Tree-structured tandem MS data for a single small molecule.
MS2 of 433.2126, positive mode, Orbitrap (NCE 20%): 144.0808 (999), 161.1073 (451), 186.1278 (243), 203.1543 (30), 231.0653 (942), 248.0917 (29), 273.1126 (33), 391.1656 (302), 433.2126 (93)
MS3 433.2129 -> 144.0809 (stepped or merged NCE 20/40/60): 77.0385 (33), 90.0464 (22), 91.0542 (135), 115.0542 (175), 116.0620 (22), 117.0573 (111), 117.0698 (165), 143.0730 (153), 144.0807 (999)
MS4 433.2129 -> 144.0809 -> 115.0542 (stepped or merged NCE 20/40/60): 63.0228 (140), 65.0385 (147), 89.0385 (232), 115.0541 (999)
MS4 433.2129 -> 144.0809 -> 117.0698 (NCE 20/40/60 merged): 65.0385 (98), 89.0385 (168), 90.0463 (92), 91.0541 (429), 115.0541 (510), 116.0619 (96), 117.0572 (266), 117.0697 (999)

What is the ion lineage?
C26H29N2O4+ -(C16H19NO4)-> C10H10N+ -(CH3N)-> C9H7+
C26H29N2O4+ -(C16H19NO4)-> C10H10N+ -(CHN)-> C9H9+
1. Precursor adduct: [M+H]+
2. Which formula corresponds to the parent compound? C26H28N2O4
3. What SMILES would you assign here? Cc1cc(=O)oc2cc(OC(C)C)c(CCC(=O)NCCc3c[nH]c4ccccc34)cc12
